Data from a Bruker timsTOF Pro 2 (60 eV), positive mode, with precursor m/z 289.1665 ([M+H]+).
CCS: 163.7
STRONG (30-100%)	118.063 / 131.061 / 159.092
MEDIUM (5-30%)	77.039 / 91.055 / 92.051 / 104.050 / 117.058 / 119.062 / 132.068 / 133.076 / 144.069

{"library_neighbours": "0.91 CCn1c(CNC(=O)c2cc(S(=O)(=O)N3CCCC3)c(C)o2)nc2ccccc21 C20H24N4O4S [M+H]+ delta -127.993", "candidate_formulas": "C15H20N4O2 (+2.1 ppm), C10H21ClN8 (+5.0 ppm), C9H22F2N4O4 (-5.9 ppm); 15 CHNOPSFCl formulas within 10 ppm", "formula": "C15H20N4O2", "fragments": "159.092 C10H11N2+, 133.076 C8H9N2+, 132.068 C8H8N2+, 131.061 C8H7N2+, 119.062 C7H7N2+", "smiles": "CCC(=O)NCC(=O)NCc1nc2ccccc2n1CC"}
